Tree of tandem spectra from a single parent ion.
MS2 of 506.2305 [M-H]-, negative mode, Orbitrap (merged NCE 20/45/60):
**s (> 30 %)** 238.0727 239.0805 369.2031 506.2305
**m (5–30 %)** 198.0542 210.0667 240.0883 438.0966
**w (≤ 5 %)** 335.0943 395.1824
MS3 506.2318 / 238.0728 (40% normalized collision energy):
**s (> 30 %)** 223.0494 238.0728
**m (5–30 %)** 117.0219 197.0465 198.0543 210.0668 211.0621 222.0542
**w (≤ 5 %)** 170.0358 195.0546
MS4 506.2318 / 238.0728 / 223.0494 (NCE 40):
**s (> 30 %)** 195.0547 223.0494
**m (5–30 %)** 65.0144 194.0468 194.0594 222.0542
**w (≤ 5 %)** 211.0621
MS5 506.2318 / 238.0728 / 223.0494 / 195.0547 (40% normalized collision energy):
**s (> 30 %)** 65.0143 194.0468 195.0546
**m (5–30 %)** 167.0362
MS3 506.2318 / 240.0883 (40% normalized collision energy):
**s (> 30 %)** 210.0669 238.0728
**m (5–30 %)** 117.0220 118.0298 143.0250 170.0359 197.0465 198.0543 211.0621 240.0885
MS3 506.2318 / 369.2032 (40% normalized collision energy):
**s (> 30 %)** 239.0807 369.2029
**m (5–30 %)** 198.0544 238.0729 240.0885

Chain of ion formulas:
C26H29FN7O3-, minus C14H21FN2O2 gives C12H8N5O-, minus CH3 gives C11H5N5O-, minus CO gives C10H5N5-
C26H29FN7O3-, minus C14H19FN2O2 gives C12H10N5O-
C26H29FN7O3-, minus C7H4FNO gives C19H25N6O2-
{"formula": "C26H30FN7O3", "class": "Diazanaphthalenes / Benzodiazines", "name": "barasertib-HQPA", "smiles": "CCN(CCO)CCCOc1ccc2c(Nc3cc(CC(=O)Nc4cccc(F)c4)[nH]n3)ncnc2c1"}
